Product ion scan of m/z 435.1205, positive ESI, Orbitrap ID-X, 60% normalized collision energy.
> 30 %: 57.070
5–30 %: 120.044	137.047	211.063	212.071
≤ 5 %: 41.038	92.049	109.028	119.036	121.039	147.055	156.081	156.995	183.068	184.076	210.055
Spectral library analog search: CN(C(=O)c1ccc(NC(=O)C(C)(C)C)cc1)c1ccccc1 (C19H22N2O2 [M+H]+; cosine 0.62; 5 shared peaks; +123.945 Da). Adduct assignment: [M+H]+. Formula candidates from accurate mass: C12H17F2N10O4P (-1.8 ppm), C20H22N2O7S (-3.6 ppm), C14H21F3N2O10 (-3.7 ppm), C10H18ClF3N10O4 (-4.8 ppm); 138 CHNOPSFCl formulas within 5 ppm. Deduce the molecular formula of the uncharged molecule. C20H22N2O7S. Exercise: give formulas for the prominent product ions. 120.044 C7H6NO+; 119.036 C7H5NO+; 92.049 C6H6N+; 57.070 C4H9+. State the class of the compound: Benzoic acids and derivatives. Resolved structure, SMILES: CC(C)(C)C(=O)Oc1ccc(S(=O)(=O)Nc2ccccc2C(=O)NCC(=O)O)cc1. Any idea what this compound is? Sivelestat.
